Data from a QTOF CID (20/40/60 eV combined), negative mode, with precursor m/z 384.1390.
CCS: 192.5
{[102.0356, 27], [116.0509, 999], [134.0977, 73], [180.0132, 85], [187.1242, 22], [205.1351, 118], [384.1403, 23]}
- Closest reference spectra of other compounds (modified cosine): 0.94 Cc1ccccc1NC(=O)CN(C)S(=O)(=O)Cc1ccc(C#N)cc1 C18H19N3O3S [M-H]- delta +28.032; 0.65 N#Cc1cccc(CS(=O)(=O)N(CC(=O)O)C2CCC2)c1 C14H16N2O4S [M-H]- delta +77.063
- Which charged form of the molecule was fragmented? [M-H]-
- What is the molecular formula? C20H23N3O3S
- double_bond_equivalents: 11
- Structure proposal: N(C(=O)CN(C)S(=O)(=O)Cc1ccc(C#N)cc1)c1c(C)cc(C)cc1C
